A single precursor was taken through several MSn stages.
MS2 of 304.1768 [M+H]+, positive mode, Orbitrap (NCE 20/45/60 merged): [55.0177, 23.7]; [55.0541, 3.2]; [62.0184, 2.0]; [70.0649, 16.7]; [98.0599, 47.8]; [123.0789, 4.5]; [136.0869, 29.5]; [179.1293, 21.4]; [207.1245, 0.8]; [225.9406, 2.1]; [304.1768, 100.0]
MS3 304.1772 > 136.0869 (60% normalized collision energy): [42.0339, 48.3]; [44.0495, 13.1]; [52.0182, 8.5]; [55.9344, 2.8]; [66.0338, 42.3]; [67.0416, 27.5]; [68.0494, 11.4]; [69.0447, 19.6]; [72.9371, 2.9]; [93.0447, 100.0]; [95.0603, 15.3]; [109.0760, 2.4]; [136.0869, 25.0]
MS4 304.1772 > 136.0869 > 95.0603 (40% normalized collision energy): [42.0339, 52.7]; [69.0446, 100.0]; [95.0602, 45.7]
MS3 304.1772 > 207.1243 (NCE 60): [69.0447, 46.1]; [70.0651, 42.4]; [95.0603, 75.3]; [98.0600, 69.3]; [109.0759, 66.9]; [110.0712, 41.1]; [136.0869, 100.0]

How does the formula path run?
C15H22N5O2+ -(C8H12N2O2)-> C7H10N3+ -(C2H3N)-> C5H7N2+
C15H22N5O2+ -(C5H7NO)-> C10H15N4O+
Q: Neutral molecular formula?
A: C15H21N5O2
Q: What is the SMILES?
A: Cc1nccc(N2CCN(C(=O)C3CCCC(=O)N3)CC2)n1
